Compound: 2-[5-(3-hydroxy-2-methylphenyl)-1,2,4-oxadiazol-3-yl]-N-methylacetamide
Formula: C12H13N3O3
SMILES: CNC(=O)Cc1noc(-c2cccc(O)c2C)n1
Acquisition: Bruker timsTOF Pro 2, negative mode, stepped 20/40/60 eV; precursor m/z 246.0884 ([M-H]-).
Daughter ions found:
high [> 30 %]: m/z 174.043 189.067
mid [5–30 %]: m/z 131.038 132.045 146.061 147.032 188.059 203.083
